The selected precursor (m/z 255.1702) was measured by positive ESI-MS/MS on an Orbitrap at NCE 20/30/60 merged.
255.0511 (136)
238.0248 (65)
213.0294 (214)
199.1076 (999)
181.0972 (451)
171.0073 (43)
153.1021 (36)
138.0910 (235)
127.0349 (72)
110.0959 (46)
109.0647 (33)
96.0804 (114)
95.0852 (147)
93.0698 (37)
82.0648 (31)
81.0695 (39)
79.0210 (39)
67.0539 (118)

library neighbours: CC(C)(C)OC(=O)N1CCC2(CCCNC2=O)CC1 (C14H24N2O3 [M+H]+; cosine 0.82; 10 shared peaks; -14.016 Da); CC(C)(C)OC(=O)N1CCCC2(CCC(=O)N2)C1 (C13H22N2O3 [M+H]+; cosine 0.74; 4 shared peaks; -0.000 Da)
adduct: [M+H]+
formula: C13H22N2O3
rdbe: 4
name: tert-butyl 1-oxo-2,8-diazaspiro[4.5]decane-8-carboxylate
smiles: CC(C)(C)OC(=O)N1CCC2(CCNC2=O)CC1
